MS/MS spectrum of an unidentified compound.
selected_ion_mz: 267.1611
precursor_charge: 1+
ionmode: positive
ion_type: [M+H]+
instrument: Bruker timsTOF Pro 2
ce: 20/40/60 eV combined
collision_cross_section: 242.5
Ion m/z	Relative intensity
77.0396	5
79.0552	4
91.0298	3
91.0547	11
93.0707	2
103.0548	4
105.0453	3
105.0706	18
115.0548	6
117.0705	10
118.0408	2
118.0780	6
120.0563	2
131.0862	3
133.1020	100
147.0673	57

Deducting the [M+H]+ adduct from the precursor gives 267.1611 - 1.0073 = 266.1538 Da.
At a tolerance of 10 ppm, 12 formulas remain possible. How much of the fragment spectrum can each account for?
C13H19FN4O -1.8 ppm, 96%
C16H18N4 +2.5 ppm, 96%
C15H23ClN2 -4.3 ppm, 68%
C15H22O4 +7.6 ppm, 65%
Tied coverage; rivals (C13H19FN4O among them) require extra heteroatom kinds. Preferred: C16H18N4, +2.5 ppm, RDBE 10.
Fragment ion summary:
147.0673 C7H7N4+, loss of C9H12
133.1020 C10H13+, loss of C6H6N4
118.0780 C9H10+, loss of C7H9N4
117.0705 C9H9+, loss of C7H10N4
115.0548 C9H7+, loss of C7H12N4
105.0706 C8H9+, loss of C8H10N4
103.0548 C8H7+, loss of C8H12N4
91.0547 C7H7+, loss of C9H12N4; benzyl/tropylium
77.0396 C6H5+, loss of C10H14N4; phenyl
The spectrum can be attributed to 6-methyl-2-{[(2,4,6-trimethylphenyl)methyl]amino}pyrimidine-4-carbonitrile, C16H18N4, Cc1cc(C)c(CNc2nc(C)cc(C#N)n2)c(C)c1.
